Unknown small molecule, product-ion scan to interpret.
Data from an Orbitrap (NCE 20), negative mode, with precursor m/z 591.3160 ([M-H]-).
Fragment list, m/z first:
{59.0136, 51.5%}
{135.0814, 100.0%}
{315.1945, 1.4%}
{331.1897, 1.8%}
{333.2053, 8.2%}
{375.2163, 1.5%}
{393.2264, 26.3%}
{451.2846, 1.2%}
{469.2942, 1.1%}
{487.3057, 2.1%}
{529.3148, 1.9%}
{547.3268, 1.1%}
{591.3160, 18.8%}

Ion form [M-H]-; neutral M computed as 591.3160 + 1.0073 = 592.3233.
With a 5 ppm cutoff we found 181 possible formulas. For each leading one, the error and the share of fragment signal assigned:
C25H45FN6O9 +0.1 ppm, 100%
C31H51F3O3S2 +0.2 ppm, 100%
C29H40N10O4 -0.2 ppm, 100%
C32H48O10 -2.5 ppm, 100%
Coverage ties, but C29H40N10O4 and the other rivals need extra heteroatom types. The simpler C32H48O10 is right (-2.5 ppm; RDBE 9).
Sub-formulas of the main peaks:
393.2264 C22H33O6-, loss of C10H14O4
333.2053 C20H29O4-, loss of C12H18O6
135.0814 C9H11O-, loss of C23H36O9
59.0136 C2H3O2-, loss of C30H44O8; acetate or sugar cross-ring ion
Putative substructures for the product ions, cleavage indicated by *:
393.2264 *C1C(O)CC2(C)C3CC=C(C(C)(C)C(=O)O)C(CC(=O)O)C3(C)C(=O)CC12C
333.2053 *C1C(C(C)(C)C(=O)O)=CCC2C1(C)C(=O)CC1(C)C(*)C(O)CC21C
How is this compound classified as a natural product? Terpenoids / Triterpenoids / Cucurbitane triterpenoids
Organisms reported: Trichosanthes cucumeroides
Correct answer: CC(=O)OC(C)(C)CCC(=O)C(C)(O)C1C(O)CC2(C)C3CC=C(C(C)(C)C(=O)O)C(CC(=O)O)C3(C)C(=O)CC12C with formula C32H48O10
